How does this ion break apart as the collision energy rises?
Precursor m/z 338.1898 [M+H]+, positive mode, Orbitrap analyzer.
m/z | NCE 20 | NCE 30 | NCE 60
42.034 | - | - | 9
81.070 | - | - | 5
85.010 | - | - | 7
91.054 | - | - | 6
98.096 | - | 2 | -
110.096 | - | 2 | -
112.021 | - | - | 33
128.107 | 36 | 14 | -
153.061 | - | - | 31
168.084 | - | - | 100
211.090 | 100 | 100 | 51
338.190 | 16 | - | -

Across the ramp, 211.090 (C10H15N2OS+) is the base peak at the low end and 168.084 (C9H14NS+) at the high end.
Q: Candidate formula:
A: C17H27N3O2S
Q: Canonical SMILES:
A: CC(C)(C)c1nc(CCNC(=O)N2CCC3(CCO3)CC2)cs1
